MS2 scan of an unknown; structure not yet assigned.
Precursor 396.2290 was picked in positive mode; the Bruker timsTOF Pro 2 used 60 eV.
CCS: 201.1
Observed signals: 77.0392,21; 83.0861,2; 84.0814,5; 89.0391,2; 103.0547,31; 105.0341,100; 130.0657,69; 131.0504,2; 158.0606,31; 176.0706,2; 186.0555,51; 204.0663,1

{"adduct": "[M+H]+", "formula": "C23H29N3O3", "rdbe": "11", "groups": "amide; benzene ring; piperidine", "smiles": "Cc1nc(C(=O)N2CCC(NC(=O)CC3CCCC3)CC2)c(-c2ccccc2)o1"}
